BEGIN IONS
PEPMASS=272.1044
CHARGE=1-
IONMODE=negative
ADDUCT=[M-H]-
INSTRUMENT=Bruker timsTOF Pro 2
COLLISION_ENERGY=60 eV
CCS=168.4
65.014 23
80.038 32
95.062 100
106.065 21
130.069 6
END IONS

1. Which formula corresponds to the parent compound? C14H15N3O3
2. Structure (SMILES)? CCc1cc(C(=O)Nc2ccc(C)c(C(=O)O)c2)n[nH]1
